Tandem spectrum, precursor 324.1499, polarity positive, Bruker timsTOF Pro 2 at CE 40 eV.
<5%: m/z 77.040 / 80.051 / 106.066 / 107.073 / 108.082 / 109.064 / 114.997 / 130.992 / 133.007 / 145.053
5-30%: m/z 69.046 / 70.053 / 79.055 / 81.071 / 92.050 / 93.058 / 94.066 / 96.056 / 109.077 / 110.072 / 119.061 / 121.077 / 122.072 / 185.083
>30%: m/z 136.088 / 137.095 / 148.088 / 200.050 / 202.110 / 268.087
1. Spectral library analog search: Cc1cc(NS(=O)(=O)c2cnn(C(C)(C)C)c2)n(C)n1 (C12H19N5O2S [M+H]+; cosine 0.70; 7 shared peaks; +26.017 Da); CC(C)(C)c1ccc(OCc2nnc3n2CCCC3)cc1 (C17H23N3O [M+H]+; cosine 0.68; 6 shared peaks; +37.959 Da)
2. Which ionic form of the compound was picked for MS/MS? [M+H]+
3. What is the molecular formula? C14H21N5O2S
4. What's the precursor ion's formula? C14H22N5O2S+
5. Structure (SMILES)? [nH]1nc(C2CC2)c(C)c1NS(=O)(=O)c1cnn(C(C)(C)C)c1
